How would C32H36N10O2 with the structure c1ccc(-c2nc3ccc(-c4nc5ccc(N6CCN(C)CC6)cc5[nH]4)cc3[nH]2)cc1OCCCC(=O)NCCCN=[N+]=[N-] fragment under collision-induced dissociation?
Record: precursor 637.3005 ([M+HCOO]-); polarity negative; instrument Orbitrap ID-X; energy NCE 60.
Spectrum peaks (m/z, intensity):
324.1008 34 / 335.1157 22 / 338.1142 28 / 339.1114 225 / 352.1194 239 / 364.1192 374 / 366.1346 43 / 394.1900 361 / 395.1979 33 / 422.1851 189 / 423.1930 999
